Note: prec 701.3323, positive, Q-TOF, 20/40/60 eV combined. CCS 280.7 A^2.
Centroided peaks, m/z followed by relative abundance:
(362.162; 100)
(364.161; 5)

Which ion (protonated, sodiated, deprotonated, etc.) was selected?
[2M+Na]+
Give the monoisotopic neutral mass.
339.1714
Write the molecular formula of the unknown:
C17H26ClN3O2
